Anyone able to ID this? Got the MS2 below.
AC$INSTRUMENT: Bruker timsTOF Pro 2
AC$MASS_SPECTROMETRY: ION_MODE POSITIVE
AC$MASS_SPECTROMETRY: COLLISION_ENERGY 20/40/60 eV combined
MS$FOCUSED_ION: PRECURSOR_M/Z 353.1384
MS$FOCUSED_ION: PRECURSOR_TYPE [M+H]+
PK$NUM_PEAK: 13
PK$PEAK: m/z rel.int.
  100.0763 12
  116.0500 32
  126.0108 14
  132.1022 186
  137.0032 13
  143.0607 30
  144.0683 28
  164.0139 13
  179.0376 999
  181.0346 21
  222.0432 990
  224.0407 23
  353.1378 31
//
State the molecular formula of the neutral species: C16H21ClN4O3. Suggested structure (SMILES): COCC1CN(C(=O)NCc2nc3cccc(Cl)c3n2C)CCO1.
